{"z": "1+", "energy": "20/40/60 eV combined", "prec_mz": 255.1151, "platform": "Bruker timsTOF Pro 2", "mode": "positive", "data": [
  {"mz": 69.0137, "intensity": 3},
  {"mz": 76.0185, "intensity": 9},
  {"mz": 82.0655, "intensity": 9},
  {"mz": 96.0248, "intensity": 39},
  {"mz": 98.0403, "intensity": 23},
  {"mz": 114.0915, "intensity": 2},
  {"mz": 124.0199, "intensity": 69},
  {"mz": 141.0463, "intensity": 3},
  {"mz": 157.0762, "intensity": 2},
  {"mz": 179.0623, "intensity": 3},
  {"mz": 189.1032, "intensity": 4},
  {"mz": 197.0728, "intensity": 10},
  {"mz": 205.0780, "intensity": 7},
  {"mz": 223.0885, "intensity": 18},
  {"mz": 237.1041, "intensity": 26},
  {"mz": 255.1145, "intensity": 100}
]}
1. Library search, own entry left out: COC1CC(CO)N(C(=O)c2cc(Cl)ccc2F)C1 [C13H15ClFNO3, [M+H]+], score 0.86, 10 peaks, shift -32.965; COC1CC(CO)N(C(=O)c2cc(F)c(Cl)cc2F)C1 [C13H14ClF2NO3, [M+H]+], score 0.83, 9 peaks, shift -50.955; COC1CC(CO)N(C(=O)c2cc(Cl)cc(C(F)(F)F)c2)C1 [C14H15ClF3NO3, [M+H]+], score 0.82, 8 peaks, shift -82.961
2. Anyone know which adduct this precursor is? [M+H]+
3. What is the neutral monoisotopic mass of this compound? 254.1067
4. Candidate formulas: C12H15FN2O3 (+4.5 ppm), C7H16ClFN6O (+7.9 ppm), C6H16FN6O2P (+8.6 ppm); 19 CHNOPSFCl formulas within 10 ppm
5. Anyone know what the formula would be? C12H15FN2O3
6. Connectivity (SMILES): O(C)C1CC(CO)N(C(=O)c2ccncc2F)C1
